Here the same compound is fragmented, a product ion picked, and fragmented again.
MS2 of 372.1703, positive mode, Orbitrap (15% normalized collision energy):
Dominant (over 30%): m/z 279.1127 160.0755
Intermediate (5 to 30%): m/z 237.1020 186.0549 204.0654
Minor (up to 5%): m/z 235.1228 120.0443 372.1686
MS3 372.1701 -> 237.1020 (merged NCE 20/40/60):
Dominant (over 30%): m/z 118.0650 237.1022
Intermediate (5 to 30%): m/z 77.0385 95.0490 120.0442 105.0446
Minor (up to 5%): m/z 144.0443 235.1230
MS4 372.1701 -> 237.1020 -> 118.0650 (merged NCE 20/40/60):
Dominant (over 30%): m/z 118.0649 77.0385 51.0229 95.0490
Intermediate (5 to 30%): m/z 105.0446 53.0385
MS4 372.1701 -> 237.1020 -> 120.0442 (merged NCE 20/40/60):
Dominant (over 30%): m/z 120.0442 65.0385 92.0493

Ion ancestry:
C23H22N3O2+ -(C8H9NO)-> C15H13N2O+ -(C7H5NO)-> C8H8N+
C23H22N3O2+ -(C8H9NO)-> C15H13N2O+ -(C8H7N)-> C7H6NO+
Adduct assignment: [M+H]+
What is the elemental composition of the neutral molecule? C23H21N3O2
Assigned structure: c1cccc2c1NC(C)(CC(=O)Nc1ccccc1)N(c1ccccc1)C2=O
